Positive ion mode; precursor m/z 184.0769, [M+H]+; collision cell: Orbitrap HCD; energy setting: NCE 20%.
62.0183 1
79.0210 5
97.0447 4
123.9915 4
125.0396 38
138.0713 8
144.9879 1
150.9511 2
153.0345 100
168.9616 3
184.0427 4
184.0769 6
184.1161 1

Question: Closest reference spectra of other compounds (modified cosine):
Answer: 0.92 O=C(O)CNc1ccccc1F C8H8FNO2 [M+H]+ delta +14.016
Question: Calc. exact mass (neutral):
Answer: 183.0696
Question: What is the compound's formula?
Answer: C9H10FNO2
Question: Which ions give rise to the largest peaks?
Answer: 153.0345 C8H6FO2+; 138.0713 C8H9FN+; 125.0396 C7H6FO+; 97.0447 C6H6F+
Question: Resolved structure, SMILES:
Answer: C(NC)(C(=O)O)c1ccc(F)cc1
